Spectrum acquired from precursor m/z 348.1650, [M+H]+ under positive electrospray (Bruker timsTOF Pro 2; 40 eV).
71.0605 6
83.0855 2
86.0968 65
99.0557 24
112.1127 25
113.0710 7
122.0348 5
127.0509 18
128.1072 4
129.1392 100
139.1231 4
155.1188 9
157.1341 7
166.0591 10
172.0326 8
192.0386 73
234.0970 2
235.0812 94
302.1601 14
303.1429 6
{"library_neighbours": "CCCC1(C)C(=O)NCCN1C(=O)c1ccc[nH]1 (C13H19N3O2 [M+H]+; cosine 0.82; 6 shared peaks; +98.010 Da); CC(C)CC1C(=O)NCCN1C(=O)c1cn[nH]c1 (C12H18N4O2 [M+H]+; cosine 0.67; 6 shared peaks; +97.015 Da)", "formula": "C14H20F3N5O2", "fragments": "235.0812 C8H10F3N4O+, 192.0386 C6H5F3N3O+, 129.1392 C7H17N2+, 112.1127 C7H14N+, 86.0968 C5H12N+", "diagnostic_ions": "86.0968 = leucine/isoleucine immonium", "rdbe": "6", "smiles": "CC(C)CC1C(=O)NCCN1C(=O)Nc1ccn(CC(F)(F)F)n1"}
